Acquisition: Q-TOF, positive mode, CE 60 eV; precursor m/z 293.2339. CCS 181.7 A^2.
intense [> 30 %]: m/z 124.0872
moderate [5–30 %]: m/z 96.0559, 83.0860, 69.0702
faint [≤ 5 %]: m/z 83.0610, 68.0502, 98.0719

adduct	[M+H]+
neutral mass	292.2263
formula	C16H28N4O
rdbe	5
groups	amide
smiles	Cc1nc(CCCNC(=O)C2CCC(C(C)C)CC2)n[nH]1
name	(1r,4r)-N-[3-(5-methyl-1H-1,2,4-triazol-3-yl)propyl]-4-(propan-2-yl)cyclohexane-1-carboxamide
